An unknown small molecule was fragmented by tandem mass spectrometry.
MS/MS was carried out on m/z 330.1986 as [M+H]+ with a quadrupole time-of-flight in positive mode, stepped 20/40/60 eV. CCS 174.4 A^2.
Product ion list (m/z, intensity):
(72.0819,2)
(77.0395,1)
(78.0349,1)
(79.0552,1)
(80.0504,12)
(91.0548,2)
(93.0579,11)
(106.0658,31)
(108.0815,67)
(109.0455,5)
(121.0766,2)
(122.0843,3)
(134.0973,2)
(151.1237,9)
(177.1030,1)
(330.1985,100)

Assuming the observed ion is [M+H]+, M is 330.1986 - 1.0073 = 329.1913 Da.
Mass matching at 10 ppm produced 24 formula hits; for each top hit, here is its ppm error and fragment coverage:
C16H25F2N3O2 -0.5 ppm, 100%
C17H29FNO2P -2.0 ppm, 100%
C19H24FN3O +3.0 ppm, 100%
C12H21F2N9 +7.7 ppm, 100%
Equally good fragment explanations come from C19H24FN3O and C12H21F2N9. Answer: C19H24FN3O, with +3.0 ppm error and RDBE 9.
Fragment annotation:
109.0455 C7H6F+, loss of C12H19N3O; fluorobenzyl
93.0579 C6H7N+, loss of C13H18FN2O
These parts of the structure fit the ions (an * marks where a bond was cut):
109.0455 *Cc1ccccc1F
93.0579 *C(*)c1cccnc1
What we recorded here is 3-ethyl-1-[1-(2-fluorophenyl)propan-2-yl]-3-[1-(pyridin-3-yl)ethyl]urea, with formula C19H24FN3O and SMILES c1ccncc1C(C)N(CC)C(=O)NC(C)Cc1ccccc1F.
Can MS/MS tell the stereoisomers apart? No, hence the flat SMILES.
